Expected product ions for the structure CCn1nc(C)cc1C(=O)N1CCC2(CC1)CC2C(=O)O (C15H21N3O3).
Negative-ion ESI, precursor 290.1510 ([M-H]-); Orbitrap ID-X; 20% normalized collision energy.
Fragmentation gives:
290.152 : 100 (C15H20N3O3-);
81.046 : 16 (C4H5N2-);
246.162 : 10 (C14H20N3O-);
136.077 : 4 (C8H10NO-)
